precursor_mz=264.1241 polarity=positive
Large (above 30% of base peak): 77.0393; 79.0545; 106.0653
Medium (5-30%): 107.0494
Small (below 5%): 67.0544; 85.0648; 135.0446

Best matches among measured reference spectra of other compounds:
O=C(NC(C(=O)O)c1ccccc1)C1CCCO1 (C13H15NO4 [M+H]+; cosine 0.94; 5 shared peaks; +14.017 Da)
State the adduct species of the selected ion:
[M+H]+
Deduce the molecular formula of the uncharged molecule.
C14H17NO4
Putative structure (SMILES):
C1OCCCC1C(=O)NC(C(=O)O)c1ccccc1
Instrument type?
Bruker timsTOF Pro 2
Which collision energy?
60 eV
